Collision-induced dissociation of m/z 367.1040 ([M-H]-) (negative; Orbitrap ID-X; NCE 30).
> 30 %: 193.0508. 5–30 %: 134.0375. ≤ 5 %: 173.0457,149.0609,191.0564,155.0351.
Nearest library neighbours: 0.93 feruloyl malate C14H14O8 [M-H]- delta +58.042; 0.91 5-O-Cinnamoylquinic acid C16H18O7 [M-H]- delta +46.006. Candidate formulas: C11H19ClF2N8S (+0.8 ppm), C17H20O9 (+1.5 ppm), C8H17ClF4N8O2 (+3.7 ppm), C12H21ClN4O7 (+3.8 ppm), C22H16N4S (+4.6 ppm); 63 CHNOPSFCl formulas within 5 ppm. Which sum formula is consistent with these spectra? C17H20O9. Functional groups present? carboxylic acid; ester; phenol; alcohol; methoxy; benzene ring. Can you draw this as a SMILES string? COc1cc(C=CC(=O)OC2CC(O)(C(=O)O)CC(O)C2O)ccc1O. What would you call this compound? 3-Feruloylquinic acid. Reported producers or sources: Coffea canephora, Artemisia annua, Prunus cerasus, Prunus avium and 18 more.
